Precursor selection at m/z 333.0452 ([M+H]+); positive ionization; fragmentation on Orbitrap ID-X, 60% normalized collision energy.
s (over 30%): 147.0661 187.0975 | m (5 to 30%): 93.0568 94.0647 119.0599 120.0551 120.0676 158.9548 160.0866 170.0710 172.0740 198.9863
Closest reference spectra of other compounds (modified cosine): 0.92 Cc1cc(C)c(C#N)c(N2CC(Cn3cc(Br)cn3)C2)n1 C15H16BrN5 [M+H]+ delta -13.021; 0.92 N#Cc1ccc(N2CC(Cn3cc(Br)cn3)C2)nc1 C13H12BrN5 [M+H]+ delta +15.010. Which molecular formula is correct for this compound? C13H13BrN6. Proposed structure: Brc1cnn(CC2CN(c3nccn4nccc34)C2)c1.
